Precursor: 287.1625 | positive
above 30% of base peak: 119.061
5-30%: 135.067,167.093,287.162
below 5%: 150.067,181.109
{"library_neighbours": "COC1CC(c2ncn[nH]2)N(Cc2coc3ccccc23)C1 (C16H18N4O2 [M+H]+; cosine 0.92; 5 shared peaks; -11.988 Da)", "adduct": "[M+H]+", "formula": "C14H18N6O", "fragments": "167.093 C7H11N4O+; 135.067 C6H7N4+; 119.061 C7H7N2+", "smiles": "COC1CC(c2ncn[nH]2)N(Cc2cc(C#N)n(C)c2)C1", "instrument": "Bruker timsTOF Pro 2", "collision_energy": "20 eV", "ccs": "170.0"}
